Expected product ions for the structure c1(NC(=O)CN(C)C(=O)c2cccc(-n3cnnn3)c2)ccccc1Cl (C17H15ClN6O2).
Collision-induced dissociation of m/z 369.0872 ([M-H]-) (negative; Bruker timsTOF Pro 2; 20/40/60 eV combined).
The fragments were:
MINOR (≤ 5 %): 174.0677 | INTERMEDIATE (5–30 %): 90.0351; 116.0390; 126.0118; 129.0462; 170.0358; 188.0838; 197.0489; 199.0396; 305.1042; 369.0882 | DOMINANT (> 30 %): 186.0682; 214.0627; 341.0818
Ion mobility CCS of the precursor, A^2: 181.6
